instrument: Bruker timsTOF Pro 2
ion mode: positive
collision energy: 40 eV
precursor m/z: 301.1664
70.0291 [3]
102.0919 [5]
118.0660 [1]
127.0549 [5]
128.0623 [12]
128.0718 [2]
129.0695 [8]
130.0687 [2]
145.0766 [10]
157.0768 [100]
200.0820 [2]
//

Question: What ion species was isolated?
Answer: [M+H]+
Question: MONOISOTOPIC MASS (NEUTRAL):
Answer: 300.1586
Question: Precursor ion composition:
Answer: C16H21N4O2+
Question: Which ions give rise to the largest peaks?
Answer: 157.0768 C10H9N2+, 145.0766 C9H9N2+, 102.0919 C5H12NO+, 70.0291 C3H4NO+
Question: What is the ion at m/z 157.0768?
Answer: C10H9N2+
Question: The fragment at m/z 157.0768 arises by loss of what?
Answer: C6H12N2O2
Question: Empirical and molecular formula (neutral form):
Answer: C16H20N4O2
Question: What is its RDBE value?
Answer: 9
Question: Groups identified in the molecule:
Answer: urea; benzene ring; morpholine; pyrazole
Question: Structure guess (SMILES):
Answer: CC1COCCN1C(=O)NCc1ccc(-c2ccn[nH]2)cc1
